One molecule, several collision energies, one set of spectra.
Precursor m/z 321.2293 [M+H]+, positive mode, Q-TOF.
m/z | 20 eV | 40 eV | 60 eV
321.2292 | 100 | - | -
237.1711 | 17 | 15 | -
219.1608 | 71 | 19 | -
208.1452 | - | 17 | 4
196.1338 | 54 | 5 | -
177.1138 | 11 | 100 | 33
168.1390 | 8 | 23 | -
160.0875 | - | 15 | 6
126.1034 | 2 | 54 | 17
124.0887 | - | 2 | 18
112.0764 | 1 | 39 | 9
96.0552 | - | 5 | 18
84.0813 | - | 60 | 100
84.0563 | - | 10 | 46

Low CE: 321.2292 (C17H29N4O2+) most intense. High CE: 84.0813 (C5H10N+) most intense.
formula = C17H28N4O2
smiles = CC(C)n1cc(NC(=O)C2CCCN(C(=O)C(C)(C)C)C2)cn1
